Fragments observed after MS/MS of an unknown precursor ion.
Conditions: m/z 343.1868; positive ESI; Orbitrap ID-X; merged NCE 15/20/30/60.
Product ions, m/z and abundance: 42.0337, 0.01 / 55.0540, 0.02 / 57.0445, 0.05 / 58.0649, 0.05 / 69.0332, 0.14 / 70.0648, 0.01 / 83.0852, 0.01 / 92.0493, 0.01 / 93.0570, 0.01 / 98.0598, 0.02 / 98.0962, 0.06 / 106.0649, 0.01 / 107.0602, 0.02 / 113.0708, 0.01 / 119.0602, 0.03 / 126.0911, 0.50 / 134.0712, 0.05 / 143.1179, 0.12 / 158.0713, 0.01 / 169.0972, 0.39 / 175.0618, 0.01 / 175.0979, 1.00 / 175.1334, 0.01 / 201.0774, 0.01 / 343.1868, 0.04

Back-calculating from [M+H]+, 343.1868 - 1.0073 yields a neutral mass of 342.1795 Da.
24 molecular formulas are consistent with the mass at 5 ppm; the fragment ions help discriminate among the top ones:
C12H23ClN10 -0.1 ppm, 53%
C16H26N2O6 +1.3 ppm, 57%
C17H22N6O2 -2.6 ppm, 100%
C15H21F3N6 +4.5 ppm, 53%
Annotation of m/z 175.0979 as C9H11N4+ requires C17H22N6O2; C16H26N2O6 cannot supply it.
We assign C17H22N6O2, which fits the MS/MS peaks best (-2.6 ppm; RDBE = 10).
Product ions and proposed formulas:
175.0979 C9H11N4+, loss of C8H12N2O2
169.0972 C8H13N2O2+, loss of C9H10N4
143.1179 C7H15N2O+, loss of C10H8N4O
126.0911 C7H12NO+, loss of C10H11N5O
119.0602 C7H7N2+, loss of C10H16N4O2
98.0962 C6H12N+, loss of C11H11N5O2
69.0332 C4H5O+, loss of C13H18N6O
58.0649 C3H8N+, loss of C14H15N5O2
57.0445 C2H5N2+, loss of C15H18N4O2
Proposed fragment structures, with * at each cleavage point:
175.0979 *Nc1cccc(-c2n[nH]c(C)n2)c1
169.0972 *C(=O)NC(C)CN1CCCC1=O
143.1179 *NC(C)CN1CCCC1=O
126.0911 *C(C)CN1CCCC1=O
Best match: C1CCN(CC(C)NC(=O)Nc2cccc(-c3n[nH]c(C)n3)c2)C1=O [C17H22N6O2]
Heads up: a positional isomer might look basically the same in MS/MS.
